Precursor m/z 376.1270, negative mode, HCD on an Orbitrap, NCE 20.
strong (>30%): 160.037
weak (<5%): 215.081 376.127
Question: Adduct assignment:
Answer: [M-H]-
Question: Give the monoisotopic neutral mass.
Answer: 377.1351
Question: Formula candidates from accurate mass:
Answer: C13H20FN5O7 (-1.1 ppm), C16H19N5O6 (+2.0 ppm), C19H18F3N3O2 (-2.2 ppm), C21H22ClF2NO (-4.0 ppm), C17H17F6N3 (+4.3 ppm); 54 CHNOPSFCl formulas within 5 ppm
Question: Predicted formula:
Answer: C19H18F3N3O2
Question: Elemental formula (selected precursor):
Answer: C19H17F3N3O2-
Question: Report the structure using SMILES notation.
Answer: O=C(NCC1CC(=O)N(c2ccccc2)C1)Nc1ccccc1C(F)(F)F
